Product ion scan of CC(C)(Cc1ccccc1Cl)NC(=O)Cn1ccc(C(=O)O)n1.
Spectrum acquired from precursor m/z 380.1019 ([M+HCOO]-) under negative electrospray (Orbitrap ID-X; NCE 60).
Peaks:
strong (>30%): 41.9981 [CNO-] 125.0158 [C7H6Cl-]
medium (5-30%): 44.9977 [CHO2-] 67.0296 [C3H3N2-] 81.0452 [C4H5N2-] 83.0246 [C3H3N2O-] 96.0450 [C5H6NO-] 107.0246 [C5H3N2O-] 123.0559 124.0510 [C5H6N3O-]
weak (<5%): 94.0293 [C5H4NO-] 164.0821 [C8H10N3O-]
